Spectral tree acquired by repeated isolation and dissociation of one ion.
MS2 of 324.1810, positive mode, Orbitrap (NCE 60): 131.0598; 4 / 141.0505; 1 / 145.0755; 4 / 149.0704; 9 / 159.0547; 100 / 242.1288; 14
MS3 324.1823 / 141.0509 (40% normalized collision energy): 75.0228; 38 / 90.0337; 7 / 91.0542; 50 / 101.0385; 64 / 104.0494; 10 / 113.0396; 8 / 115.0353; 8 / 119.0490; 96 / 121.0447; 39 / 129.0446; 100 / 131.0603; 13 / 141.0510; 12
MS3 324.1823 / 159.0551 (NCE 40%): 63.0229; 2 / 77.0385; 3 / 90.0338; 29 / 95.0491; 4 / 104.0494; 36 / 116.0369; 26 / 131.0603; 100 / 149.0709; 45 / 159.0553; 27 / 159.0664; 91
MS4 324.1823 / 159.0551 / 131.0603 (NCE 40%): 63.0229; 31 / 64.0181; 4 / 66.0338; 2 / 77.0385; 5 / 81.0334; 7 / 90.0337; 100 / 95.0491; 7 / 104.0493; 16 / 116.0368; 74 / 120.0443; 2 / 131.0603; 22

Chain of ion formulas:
C18H22N5O+, minus C9H15N3 gives C9H7N2O+, minus CO gives C8H7N2+
1. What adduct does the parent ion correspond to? [M+H]+
2. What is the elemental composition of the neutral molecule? C18H21N5O
3. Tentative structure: Cc1nccn1CC1CCCN1C(=O)c1ccc2c(c1)ncn2C
